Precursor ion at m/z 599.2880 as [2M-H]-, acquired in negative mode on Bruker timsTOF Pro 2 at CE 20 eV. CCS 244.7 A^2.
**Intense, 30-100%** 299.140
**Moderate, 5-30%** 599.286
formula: C17H20N2O3
fragments: 299.140 C17H19N2O3-
